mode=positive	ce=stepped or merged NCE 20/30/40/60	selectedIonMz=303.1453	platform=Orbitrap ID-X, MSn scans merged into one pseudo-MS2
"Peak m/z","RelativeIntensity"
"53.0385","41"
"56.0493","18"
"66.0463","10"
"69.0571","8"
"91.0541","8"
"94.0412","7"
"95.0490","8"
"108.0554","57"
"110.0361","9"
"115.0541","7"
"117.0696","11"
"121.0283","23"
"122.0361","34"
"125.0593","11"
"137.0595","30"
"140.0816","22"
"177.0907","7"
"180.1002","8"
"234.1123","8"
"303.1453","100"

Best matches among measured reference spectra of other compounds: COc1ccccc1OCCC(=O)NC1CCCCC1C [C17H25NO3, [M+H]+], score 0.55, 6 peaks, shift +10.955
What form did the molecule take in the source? [M+H]+
Anyone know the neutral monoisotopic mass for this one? 302.1379
Formula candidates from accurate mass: C15H18N4O3 (+0.4 ppm), C11H23FO8 (+1.1 ppm), C15H26O2S2 (+2.0 ppm), C10H19ClN8O (+3.3 ppm); 17 CHNOPSFCl formulas within 5 ppm
Molecular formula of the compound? C15H18N4O3
Identify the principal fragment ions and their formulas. 137.0595 C8H9O2+, 125.0593 C7H9O2+, 122.0361 C7H6O2+, 121.0283 C7H5O2+, 108.0554 C5H6N3+, 66.0463 C5H6+, 56.0493 C3H6N+, 53.0385 C4H5+
Propose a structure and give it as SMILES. COc1ccccc1OCC(=O)N1CC(Cn2ccnn2)C1
